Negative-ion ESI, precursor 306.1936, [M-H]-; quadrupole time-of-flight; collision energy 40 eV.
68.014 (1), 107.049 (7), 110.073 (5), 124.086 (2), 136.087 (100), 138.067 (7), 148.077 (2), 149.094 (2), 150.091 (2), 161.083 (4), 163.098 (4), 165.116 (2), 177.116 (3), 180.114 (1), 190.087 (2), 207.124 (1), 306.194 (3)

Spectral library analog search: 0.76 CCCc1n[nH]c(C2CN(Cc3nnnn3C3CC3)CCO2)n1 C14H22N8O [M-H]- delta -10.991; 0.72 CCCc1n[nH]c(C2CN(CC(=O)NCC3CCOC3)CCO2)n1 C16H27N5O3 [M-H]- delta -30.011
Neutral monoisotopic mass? 307.2008
Best-fit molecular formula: C15H25N5O2
Best-matching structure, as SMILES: CCCc1n[nH]c(C2CN(CC(=O)N3CCCC3)CCO2)n1
Which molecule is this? 2-[2-(3-propyl-1H-1,2,4-triazol-5-yl)morpholin-4-yl]-1-(pyrrolidin-1-yl)ethan-1-one
